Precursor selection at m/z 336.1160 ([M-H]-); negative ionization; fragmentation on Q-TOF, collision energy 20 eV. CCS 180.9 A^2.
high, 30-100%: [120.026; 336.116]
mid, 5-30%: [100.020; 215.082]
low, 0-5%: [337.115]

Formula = C19H16FN3O2
Smiles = N#Cc1ccc(F)c(C(=O)NC2CCC(=O)NC2c2ccccc2)c1
Name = rac-5-cyano-2-fluoro-N-[(2R,3S)-6-oxo-2-phenylpiperidin-3-yl]benzamide
